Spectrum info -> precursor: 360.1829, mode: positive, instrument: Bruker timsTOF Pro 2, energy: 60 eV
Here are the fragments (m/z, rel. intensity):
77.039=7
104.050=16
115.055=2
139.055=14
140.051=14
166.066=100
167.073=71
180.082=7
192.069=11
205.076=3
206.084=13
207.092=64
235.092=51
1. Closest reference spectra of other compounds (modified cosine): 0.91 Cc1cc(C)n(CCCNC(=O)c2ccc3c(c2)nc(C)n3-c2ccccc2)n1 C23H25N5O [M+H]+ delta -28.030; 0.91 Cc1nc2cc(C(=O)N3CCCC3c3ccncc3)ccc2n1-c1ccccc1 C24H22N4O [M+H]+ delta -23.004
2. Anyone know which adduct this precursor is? [M+H]+
3. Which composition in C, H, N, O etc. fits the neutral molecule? C21H21N5O
4. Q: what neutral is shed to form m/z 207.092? C7H11N3O
5. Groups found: amide; benzene ring; imidazole; pyrazole
6. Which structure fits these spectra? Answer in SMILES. Cc1nc2cc(C(=O)NCCCn3cccn3)ccc2n1-c1ccccc1
7. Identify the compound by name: 2-methyl-1-phenyl-N-[3-(1H-pyrazol-1-yl)propyl]-1H-1,3-benzodiazole-5-carboxamide
